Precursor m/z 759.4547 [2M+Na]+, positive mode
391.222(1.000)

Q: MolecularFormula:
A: C20H28N6O
Q: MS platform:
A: Bruker timsTOF Pro 2
Q: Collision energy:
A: 40 eV
Q: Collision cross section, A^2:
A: 269.3
